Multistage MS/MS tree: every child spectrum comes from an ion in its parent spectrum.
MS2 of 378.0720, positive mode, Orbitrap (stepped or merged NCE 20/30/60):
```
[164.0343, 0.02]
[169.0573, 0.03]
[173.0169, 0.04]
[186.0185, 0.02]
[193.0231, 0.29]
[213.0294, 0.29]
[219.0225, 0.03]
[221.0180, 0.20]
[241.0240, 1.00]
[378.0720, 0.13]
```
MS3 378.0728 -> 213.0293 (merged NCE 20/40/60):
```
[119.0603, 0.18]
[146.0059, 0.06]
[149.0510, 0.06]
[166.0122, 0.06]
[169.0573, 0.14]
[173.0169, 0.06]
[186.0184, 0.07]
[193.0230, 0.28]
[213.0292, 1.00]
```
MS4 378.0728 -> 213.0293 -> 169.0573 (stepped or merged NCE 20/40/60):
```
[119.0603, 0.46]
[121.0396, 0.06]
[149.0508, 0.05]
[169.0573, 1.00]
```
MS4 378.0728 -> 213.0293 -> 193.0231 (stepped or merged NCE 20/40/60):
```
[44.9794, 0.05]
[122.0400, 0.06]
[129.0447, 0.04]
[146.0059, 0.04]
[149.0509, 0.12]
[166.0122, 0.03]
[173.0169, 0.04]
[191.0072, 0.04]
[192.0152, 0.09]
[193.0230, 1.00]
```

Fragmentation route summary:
C17H14F2N3O3S+ -(C8H7NO3)-> C9H7F2N2S+ -(CS)-> C8H7F2N2+
C17H14F2N3O3S+ -(C8H7NO3)-> C9H7F2N2S+ -(FH)-> C9H6FN2S+
Precursor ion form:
[M+H]+
Chemical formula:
C17H13F2N3O3S
Tentative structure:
s1c(C(=O)Nc2ccc3c(c2)OCO3)c(N)c2c(C)cc(C(F)F)nc12
